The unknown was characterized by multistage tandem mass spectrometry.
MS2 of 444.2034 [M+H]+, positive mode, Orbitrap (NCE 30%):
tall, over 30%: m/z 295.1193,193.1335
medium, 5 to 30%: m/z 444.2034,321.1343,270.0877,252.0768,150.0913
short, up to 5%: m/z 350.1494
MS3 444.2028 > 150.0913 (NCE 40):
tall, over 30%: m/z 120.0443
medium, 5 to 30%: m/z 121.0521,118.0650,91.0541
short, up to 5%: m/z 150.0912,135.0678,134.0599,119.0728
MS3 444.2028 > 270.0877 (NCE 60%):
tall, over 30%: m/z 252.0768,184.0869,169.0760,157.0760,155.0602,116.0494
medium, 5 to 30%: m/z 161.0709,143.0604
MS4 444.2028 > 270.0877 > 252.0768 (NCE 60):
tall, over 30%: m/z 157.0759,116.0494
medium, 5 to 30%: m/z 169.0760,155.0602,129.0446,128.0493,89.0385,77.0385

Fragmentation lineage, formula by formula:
C25H26N5O3+ -(C16H14N4O2)-> C9H12NO+
Formula: C25H25N5O3
Smiles: COc1ccccc1N1CCN(C(=O)c2c[nH]c3c(c(C)nn3-c3ccccc3)c2=O)CC1
